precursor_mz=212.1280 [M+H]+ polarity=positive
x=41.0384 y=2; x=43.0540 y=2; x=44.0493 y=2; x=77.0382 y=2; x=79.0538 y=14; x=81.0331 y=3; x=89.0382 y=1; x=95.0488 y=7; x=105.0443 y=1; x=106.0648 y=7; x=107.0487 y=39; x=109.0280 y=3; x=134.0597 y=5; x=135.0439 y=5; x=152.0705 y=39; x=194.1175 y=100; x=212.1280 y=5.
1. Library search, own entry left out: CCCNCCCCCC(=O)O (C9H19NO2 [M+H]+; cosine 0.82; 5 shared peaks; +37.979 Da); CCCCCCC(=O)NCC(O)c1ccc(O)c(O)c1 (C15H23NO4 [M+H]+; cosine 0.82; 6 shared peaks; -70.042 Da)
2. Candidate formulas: C9H19F2NS (+0.5 ppm), C11H17NO3 (-0.6 ppm), C6H18ClN5O (+3.5 ppm), C5H18N5O2P (+4.3 ppm)
3. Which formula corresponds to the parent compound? C11H17NO3
4. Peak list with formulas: 194.1175 C11H16NO2+; 152.0705 C8H10NO2+; 107.0487 C7H7O+; 106.0648 C7H8N+; 79.0538 C6H7+
5. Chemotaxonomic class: Benzenediols
6. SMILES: CC(C)NCC(O)c1ccc(O)c(O)c1
7. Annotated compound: Isoproterenol
8. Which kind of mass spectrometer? Orbitrap ID-X
9. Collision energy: stepped or merged NCE 15/20/60
